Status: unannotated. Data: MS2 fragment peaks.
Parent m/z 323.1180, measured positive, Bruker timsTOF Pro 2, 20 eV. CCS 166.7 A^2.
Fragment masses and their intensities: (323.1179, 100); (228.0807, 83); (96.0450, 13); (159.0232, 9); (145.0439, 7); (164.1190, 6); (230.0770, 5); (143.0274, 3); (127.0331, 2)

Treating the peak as [M+H]+ leaves a neutral of 323.1180 - 1.0073 = 322.1107 Da.
62 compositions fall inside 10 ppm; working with C14H18N4O3S (+2.4 ppm; RDBE 8).
Peak-by-peak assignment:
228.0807 C9H14N3O2S+, loss of C5H5NO
143.0274 C5H7N2OS+, loss of C9H12N2O2
96.0450 C5H6NO+, loss of C9H13N3O2S
Fragment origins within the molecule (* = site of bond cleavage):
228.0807 *C1CCN(S(=O)(=O)c2cn(C)c(C)n2)C1
96.0450 *Oc1cccnc1
This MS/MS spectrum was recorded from Cc1nc(S(=O)(=O)N2CCC(Oc3cccnc3)C2)cn1C, which has the formula C14H18N4O3S.
